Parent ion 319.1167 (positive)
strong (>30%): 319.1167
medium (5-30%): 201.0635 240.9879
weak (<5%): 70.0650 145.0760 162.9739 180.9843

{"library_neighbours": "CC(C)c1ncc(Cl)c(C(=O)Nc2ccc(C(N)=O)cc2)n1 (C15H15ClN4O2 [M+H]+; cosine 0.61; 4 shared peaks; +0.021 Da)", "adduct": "[M+H]+", "formula": "C16H13F3N4", "groups": "benzene ring, pyridine, imidazole, trifluoromethyl", "smiles": "FC(F)(F)c1cccc(N2CC(n3cnc4ccccc43)C2)n1", "instrument": "Orbitrap ID-X", "collision_energy": "NCE 15%"}
